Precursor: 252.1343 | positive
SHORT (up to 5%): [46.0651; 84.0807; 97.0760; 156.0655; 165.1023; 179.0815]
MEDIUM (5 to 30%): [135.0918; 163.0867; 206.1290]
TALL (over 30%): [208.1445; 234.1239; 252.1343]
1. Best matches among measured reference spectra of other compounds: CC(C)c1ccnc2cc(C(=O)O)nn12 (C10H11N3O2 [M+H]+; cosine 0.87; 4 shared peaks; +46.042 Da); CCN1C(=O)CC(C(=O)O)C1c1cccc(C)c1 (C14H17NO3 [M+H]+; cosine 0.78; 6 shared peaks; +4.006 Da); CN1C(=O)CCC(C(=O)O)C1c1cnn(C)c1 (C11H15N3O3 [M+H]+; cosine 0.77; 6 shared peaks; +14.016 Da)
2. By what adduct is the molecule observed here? [M+H]+
3. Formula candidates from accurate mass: C12H17N3O3 (+0.1 ppm), C10H19F2N3S (+1.0 ppm), C7H18ClN7O (+3.5 ppm), C9H18FN3O4 (-4.4 ppm)
4. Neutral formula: C12H17N3O3
5. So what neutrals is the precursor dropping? H2O (water) to 234.1239, CO2 (carbon dioxide) to 208.1445, CH2O2 (formic acid (or H2O + CO)) to 206.1290
6. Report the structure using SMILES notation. CCN1C(=O)CC(C(=O)O)C1c1cnn(C)c1C
7. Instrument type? Orbitrap ID-X
8. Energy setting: NCE 15%
